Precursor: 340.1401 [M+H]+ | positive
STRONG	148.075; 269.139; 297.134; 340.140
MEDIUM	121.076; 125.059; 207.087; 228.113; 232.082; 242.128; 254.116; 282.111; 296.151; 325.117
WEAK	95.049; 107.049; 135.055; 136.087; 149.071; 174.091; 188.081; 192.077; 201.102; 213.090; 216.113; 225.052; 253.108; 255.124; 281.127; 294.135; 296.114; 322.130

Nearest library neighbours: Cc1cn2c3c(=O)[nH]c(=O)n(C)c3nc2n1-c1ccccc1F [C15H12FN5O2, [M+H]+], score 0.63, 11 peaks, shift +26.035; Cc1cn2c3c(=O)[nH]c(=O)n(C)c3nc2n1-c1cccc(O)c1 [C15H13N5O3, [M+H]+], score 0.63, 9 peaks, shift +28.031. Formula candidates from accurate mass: C13H22FNO8 (-0.4 ppm), C17H17N5O3 (-0.9 ppm), C11H22ClF4N3O2 (-2.5 ppm); 24 CHNOPSFCl formulas within 5 ppm. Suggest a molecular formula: C17H17N5O3. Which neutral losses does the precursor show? CH3 (a methyl radical) to 325.117. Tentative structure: c1cc(OC)cc(-n2c(C)c(C)n3c4c(=O)[nH]c(=O)n(C)c4nc23)c1. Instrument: Orbitrap ID-X. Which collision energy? NCE 45.
